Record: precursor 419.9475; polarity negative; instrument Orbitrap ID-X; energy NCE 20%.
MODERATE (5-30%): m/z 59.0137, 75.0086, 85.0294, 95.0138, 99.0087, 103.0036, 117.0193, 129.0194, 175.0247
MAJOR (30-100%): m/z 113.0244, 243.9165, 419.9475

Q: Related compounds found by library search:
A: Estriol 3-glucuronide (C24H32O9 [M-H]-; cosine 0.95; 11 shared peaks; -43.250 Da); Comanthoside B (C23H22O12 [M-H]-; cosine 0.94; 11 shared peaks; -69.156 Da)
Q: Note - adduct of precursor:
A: [M-H]-
Q: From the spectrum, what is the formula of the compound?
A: C14H13BrClNO7
Q: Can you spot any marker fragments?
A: 175.0247 = glucuronate minus water, 113.0244 = hexuronic-acid or hexose ring fragment, 59.0137 = acetate or sugar cross-ring ion
Q: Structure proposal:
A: O=C(O)C1OC(Oc2c[nH]c3ccc(Br)c(Cl)c23)C(O)C(O)C1O
